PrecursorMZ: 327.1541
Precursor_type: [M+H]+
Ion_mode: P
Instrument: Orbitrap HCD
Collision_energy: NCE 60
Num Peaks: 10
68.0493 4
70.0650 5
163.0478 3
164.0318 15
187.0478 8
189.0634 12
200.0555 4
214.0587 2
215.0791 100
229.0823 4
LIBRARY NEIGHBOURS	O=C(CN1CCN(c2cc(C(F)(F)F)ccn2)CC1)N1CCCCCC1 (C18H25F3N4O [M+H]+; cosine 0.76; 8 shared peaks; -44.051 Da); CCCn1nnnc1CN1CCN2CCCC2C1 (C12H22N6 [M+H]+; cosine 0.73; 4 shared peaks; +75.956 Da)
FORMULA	C14H17F3N6
SMILES	FC(F)(F)c1ccc(N2CCN(CCn3ccnn3)CC2)nc1
NAME	1-[2-(1H-1,2,3-triazol-1-yl)ethyl]-4-[5-(trifluoromethyl)pyridin-2-yl]piperazine
